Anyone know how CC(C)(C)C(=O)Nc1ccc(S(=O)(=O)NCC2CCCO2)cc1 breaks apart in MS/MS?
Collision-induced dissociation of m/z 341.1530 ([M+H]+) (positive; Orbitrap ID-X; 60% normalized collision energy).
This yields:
>30%: 57.0696 [C4H9+], 84.0803 [C5H10N+] | 5-30%: 56.0492 [C3H6N+], 65.0382 [C5H5+], 67.0538 [C5H7+], 93.0331, 120.0440 [C7H6NO+], 176.1069 [C11H14NO+] | <5%: 41.0384 [C3H5+], 42.0337 [C2H4N+], 55.0539 [C4H7+], 178.1228 [C11H16NO+], 325.1187
